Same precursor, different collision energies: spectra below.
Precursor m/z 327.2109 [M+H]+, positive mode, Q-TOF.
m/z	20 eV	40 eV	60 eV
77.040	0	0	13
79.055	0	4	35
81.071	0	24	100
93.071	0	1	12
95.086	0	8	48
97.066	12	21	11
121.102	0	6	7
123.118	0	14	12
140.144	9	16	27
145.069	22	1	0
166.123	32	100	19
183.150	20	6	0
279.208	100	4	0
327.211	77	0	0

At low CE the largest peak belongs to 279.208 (C16H27N2O2+); by high CE, 81.071 (C6H9+) is largest.
- Product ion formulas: 279.208 C16H27N2O2+; 183.150 C10H19N2O+; 166.123 C10H16NO+; 145.069 C7H13OS+; 140.144 C9H18N+; 123.118 C9H15+; 97.066 C6H9O+; 95.086 C7H11+
- MolecularFormula: C17H30N2O2S
- Translate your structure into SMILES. C1CC(CNC(=O)N2CCC3(CCCC3)CC2)(SC)CCO1
